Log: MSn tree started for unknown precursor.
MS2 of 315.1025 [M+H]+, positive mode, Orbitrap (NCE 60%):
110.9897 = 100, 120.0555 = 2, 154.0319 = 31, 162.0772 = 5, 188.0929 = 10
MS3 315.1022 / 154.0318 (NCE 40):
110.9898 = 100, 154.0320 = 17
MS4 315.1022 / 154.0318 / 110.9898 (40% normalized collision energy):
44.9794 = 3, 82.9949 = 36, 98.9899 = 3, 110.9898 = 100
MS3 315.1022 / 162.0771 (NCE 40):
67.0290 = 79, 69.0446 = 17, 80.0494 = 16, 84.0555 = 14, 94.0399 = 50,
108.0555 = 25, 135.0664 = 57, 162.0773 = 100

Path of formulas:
C14H15N6OS+, minus C7H7N5 gives C7H8NOS+, minus C2H5N gives C5H3OS+
C14H15N6OS+, minus C7H7NOS gives C7H8N5+
{"formula": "C14H14N6OS", "smiles": "O=C(NCCNc1ccc(-n2cccn2)nn1)c1cccs1", "name": "N-(2-((6-(1H-pyrazol-1-yl)pyridazin-3-yl)amino)ethyl)thiophene-2-carboxamide"}
